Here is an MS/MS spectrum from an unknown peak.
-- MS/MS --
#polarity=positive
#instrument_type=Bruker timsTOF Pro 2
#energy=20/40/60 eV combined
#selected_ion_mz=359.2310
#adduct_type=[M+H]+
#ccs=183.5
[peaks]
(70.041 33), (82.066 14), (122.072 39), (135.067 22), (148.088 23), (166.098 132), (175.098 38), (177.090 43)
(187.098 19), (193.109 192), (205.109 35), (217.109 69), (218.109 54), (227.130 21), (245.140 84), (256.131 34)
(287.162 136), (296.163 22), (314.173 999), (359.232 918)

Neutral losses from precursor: C2H7N (dimethylamine or ethylamine) to 314.173. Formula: C17H26N8O. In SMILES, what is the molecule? CN(C)CC1CC(O)CN1c1cc(NCC2(n3cncn3)CC2)ncn1.
